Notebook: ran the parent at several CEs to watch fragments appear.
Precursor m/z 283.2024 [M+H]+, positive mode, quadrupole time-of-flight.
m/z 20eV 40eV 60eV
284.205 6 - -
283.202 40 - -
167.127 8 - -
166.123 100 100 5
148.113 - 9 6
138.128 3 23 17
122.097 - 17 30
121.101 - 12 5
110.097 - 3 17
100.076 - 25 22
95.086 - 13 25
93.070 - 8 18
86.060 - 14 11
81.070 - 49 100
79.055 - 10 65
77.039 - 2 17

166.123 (C10H16NO+) dominates at low energy and 81.070 (C6H9+) at high energy.
- MS2 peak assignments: 166.123 C10H16NO+; 138.128 C9H16N+; 122.097 C8H12N+; 121.101 C9H13+; 110.097 C7H12N+; 100.076 C5H10NO+; 95.086 C7H11+; 93.070 C7H9+
- What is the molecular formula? C15H26N2O3
- Write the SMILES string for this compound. O=C(NCC1COCCO1)N1CCCC1C1CCCC1
